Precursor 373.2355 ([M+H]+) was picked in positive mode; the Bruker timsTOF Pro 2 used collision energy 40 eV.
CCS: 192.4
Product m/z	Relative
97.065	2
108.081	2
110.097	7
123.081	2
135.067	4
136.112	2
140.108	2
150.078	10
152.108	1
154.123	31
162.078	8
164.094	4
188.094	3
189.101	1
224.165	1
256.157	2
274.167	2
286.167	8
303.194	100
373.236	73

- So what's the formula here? C19H28N6O2
- Structure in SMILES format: CC(C)C(=O)N1CC(CNc2ncnc3c2cnn3C)C2(CCOCC2)C1
